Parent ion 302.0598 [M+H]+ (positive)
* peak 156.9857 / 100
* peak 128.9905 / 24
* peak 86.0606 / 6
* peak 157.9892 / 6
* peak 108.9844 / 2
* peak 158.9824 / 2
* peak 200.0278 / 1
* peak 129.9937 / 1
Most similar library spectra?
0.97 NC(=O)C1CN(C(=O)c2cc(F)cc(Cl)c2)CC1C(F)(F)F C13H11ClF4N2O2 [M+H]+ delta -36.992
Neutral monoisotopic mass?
301.0517
Candidate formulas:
C14H8F5NO (-0.3 ppm), C13H13ClFNO4 (+2.7 ppm), C9H18Cl2N3O2P (+3.8 ppm), C8H12N7O2PS (+4.8 ppm), C10H10F2N5O2P (-5.0 ppm); 54 CHNOPSFCl formulas within 10 ppm
Assigned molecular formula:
C13H13ClFNO4
Write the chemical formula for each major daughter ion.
156.9857 C7H3ClFO+, 128.9905 C6H3ClF+, 86.0606 C4H8NO+
Q: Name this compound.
2-[4-(3-chloro-4-fluorobenzoyl)morpholin-3-yl]acetic acid
Any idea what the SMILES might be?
O=C(O)CC1COCCN1C(=O)c1ccc(F)c(Cl)c1
Instrument:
Bruker timsTOF Pro 2
Which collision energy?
40 eV
Collision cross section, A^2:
162.7
